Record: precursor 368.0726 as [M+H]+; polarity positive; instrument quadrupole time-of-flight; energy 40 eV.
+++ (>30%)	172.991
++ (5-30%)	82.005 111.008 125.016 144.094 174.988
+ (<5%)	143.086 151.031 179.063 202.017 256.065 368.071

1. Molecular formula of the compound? C17H18ClNO4S
2. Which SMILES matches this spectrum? CS(=O)(=O)c1ccc(C(=O)N2CCC(c3ccc(Cl)cc3)CC2)o1
3. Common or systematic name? 4-(4-chlorophenyl)-1-(5-methanesulfonylfuran-2-carbonyl)piperidine
